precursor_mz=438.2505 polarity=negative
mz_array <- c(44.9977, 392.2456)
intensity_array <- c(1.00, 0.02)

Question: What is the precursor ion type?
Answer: [M+HCOO]-
Question: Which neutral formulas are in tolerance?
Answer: C15H32F5N5O (-1.0 ppm), C23H31N5O (-1.4 ppm), C16H36N5O4P (+4.6 ppm); 13 CHNOPSFCl formulas within 5 ppm
Question: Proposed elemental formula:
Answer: C23H31N5O
Question: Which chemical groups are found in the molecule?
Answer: urea, benzene ring, piperidine, pyrimidine
Question: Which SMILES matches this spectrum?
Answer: Cc1ccc2c(c1)C(NC(=O)NC1CCN(c3cc(C)nc(C)n3)CC1)CCC2
Question: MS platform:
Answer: Orbitrap ID-X
Question: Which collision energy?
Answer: 20% (normalized)
